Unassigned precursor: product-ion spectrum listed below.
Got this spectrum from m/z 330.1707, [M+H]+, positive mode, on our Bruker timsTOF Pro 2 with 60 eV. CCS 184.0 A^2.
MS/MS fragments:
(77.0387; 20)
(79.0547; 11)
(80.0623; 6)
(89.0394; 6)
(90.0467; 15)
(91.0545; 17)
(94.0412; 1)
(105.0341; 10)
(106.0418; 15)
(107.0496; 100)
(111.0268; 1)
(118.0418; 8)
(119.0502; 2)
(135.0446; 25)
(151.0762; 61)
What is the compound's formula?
C19H23NO4
Tentative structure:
C(C)C(Oc1ccccc1)C(=O)NCc1ccc(OC)c(OC)c1
